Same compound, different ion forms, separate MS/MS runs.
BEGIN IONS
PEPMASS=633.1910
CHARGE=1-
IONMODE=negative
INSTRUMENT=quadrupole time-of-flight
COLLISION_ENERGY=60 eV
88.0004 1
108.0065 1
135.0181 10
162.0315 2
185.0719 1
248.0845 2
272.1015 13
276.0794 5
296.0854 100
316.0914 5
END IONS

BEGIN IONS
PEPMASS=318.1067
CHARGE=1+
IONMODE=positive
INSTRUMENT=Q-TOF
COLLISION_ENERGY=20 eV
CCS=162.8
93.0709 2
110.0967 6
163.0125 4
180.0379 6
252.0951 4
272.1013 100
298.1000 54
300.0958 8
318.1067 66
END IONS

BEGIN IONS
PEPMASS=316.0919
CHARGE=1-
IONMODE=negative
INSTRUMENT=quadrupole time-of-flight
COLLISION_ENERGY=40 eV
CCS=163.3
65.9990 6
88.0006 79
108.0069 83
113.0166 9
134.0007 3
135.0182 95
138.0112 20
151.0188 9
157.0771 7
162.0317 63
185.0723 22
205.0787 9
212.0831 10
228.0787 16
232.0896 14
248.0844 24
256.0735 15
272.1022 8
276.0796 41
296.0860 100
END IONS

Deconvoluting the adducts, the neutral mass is 317.0991 from 633.1910 as [2M-H]-; 317.0994 from 318.1067 as [M+H]+; 317.0992 from 316.0919 as [M-H]-.
What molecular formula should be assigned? C13H14F3N3O3. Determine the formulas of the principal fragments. from the [M+H]+ precursor, 300.0958 C13H13F3N3O2+, 298.1000 C13H14F2N3O3+, 272.1013 C12H13F3N3O+, 180.0379 C5H5F3N3O+, 110.0967 C7H12N+. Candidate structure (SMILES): n1cc(C(F)(F)F)c(C(=O)N2CCC3(C(=O)O)CCCC23)[nH]1. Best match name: rac-(3aR,6aS)-1-[4-(trifluoromethyl)-1H-pyrazole-5-carbonyl]-octahydrocyclopenta[b]pyrrole-3a-carboxylic acid.
